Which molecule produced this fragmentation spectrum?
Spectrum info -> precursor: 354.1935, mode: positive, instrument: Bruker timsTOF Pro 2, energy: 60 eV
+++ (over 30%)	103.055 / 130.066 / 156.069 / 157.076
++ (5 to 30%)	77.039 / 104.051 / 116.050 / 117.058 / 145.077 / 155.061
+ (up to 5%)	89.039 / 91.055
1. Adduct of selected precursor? [M+H]+
2. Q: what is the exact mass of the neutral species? 353.1852
3. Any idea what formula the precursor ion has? C19H24N5O2+
4. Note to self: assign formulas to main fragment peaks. 157.076 C10H9N2+; 156.069 C10H8N2+; 155.061 C10H7N2+; 145.077 C9H9N2+; 77.039 C6H5+
5. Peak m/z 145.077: C9H9N2+
6. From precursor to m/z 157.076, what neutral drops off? C9H15N3O2
7. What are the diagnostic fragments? 77.039 = phenyl
8. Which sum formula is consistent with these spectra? C19H23N5O2
9. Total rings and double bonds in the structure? 11
10. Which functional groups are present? secondary amine, benzene ring, imidazole, pyrazole
11. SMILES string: N(Cc1nccn1-c1ccccc1)C1COCC1Oc1cnn(CC)c1
